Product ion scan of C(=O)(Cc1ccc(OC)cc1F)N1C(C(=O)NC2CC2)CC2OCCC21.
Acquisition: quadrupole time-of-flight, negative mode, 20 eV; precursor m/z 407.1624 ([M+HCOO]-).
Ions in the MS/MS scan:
165.035:6 [C9H6FO2-],195.114:23 [C10H15N2O2-],221.092:2 [C11H13N2O3-],258.114:4 [C15H16NO3-],341.152:2,361.157:100 [C19H22FN2O4-]
CCS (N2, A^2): 194.9
